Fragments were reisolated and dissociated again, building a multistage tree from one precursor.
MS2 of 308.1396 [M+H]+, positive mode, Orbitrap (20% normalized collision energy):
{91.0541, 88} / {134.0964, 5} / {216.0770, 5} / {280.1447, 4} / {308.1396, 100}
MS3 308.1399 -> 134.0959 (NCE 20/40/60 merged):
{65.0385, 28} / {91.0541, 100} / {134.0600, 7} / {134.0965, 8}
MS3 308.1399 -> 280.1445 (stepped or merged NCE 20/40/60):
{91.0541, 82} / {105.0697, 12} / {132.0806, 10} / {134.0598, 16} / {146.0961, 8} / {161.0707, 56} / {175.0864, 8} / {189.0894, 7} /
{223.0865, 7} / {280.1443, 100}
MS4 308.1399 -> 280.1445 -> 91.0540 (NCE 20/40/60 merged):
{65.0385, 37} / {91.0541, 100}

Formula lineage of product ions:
C18H18N3O2+ -(C9H6N2O2)-> C9H12N+
C18H18N3O2+ -(CO)-> C17H18N3O+ -(C10H11N3O)-> C7H7+
Chemical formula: C18H17N3O2. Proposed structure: C(c1ccccc1)N1CCN(c2nc3ccccc3o2)CC1=O. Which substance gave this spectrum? 4-(1,3-Benzoxazol-2-yl)-1-benzylpiperazin-2-one.
